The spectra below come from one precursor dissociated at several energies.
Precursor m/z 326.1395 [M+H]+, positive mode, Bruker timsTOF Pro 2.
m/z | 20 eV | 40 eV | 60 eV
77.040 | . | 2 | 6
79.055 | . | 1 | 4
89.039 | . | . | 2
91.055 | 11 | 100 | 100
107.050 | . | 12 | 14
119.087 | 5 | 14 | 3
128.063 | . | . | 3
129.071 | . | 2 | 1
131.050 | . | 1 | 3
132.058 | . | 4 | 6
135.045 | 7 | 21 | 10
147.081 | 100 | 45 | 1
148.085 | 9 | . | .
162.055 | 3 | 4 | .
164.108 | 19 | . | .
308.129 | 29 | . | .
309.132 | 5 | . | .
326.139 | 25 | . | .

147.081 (C10H11O+) is most intense at low collision energy but is overtaken by 91.055 (C7H7+) at high collision energy.
Q: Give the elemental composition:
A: C19H19NO4
Q: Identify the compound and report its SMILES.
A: C1(C(C)NC(=O)Cc2cccc(C(=O)O)c2)COc2ccccc21
